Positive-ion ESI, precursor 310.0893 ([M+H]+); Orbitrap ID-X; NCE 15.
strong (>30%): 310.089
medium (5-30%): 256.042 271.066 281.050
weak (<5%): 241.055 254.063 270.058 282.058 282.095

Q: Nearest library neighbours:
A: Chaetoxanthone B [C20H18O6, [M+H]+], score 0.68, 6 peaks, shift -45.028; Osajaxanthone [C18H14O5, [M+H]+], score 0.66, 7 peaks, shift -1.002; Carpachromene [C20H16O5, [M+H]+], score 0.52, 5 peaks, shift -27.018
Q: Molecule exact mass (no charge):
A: 309.0823
Q: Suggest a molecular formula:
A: C18H15NO2S
Q: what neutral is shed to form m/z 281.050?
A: C2H5
Q: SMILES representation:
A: C#CCOc1ccc(-c2nc3ccccc3s2)cc1OCC
